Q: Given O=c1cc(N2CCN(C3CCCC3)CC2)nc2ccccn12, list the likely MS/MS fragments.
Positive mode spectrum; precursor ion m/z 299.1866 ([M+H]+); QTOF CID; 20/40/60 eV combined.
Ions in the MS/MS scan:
{"data": [[299.188, 100.0, "C17H23N4O+"], [188.083, 82.3, "C10H10N3O+"], [216.114, 11.9, "C12H14N3O+"], [214.098, 9.5, "C12H12N3O+"], [145.041, 9.4, "C8H5N2O+"], [78.035, 9.0, "C5H4N+"], [112.113, 7.4, "C7H14N+"], [231.125, 7.1, "C12H15N4O+"], [160.088, 6.2, "C9H10N3+"], [147.056, 3.2, "C8H7N2O+"], [121.077, 2.9], [153.140, 2.2, "C9H17N2+"], [121.040, 2.2]]}
CCS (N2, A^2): 175.1
